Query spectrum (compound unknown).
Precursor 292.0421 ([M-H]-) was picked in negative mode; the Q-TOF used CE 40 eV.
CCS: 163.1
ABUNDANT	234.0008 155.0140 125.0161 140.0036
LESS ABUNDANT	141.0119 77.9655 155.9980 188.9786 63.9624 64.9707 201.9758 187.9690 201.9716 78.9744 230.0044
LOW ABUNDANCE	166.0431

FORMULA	C11H16ClNO4S
NAME	5-chloro-N-(3-hydroxypropyl)-2-methoxy-4-methylbenzene-1-sulfonamide
SMILES	COc1cc(C)c(Cl)cc1S(=O)(=O)NCCCO
